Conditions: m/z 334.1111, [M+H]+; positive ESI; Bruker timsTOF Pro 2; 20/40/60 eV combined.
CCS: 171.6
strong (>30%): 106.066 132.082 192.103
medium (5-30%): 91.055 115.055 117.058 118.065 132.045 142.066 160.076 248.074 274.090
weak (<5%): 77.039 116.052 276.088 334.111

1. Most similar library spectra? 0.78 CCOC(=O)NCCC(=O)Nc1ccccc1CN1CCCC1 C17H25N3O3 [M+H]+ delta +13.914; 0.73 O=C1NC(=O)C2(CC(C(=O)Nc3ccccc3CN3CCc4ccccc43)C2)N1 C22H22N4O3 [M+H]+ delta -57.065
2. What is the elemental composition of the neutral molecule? C17H19NO4S
3. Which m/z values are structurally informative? 91.055 = benzyl/tropylium; 77.039 = phenyl
4. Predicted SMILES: COC(C)C(=O)Nc1ccccc1CS(=O)(=O)c1ccccc1
